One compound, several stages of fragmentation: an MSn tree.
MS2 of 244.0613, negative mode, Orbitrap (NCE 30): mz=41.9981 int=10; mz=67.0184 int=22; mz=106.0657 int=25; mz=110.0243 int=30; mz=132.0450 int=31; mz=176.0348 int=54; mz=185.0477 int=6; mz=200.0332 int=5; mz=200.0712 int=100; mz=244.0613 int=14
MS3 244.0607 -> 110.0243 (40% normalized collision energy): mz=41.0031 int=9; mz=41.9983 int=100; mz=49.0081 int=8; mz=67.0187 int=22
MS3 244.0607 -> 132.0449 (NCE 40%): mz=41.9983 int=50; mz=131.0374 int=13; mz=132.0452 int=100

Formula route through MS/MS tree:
C13H10NO4- -(C8H6O2)-> C5H4NO2-
C13H10NO4- -(C5H4O3)-> C8H6NO-
Selected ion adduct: [M-H]-. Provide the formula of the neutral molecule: C13H11NO4. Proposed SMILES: Cc1ccc(C(=O)O)cc1NC(=O)c1ccco1.
